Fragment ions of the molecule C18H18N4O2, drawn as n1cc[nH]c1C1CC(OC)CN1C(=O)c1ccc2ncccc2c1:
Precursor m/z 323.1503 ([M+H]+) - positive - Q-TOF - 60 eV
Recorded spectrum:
major (over 30%)	128.050
moderate (5 to 30%)	78.034,101.039,119.061,156.045
minor (up to 5%)	77.039
Ion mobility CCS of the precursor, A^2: 179.1
